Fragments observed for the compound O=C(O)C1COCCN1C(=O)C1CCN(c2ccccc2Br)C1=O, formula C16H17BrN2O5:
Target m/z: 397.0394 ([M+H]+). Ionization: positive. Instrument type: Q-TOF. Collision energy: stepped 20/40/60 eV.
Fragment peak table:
86.0612 34 C4H8NO+
104.0630 2 C8H8+
130.0663 19 C9H8N+
159.0677 11 C10H9NO+
181.9628 4 C7H5BrN+
187.0655 4 C11H9NO2+
209.9557 3 C8H5BrNO+
209.9899 7
237.9865 44 C10H9BrNO+
265.9815 27 C11H9BrNO2+
283.9912 3
351.0347 100 C15H16BrN2O3+
379.0303 18 C16H16BrN2O4+
397.0386 17
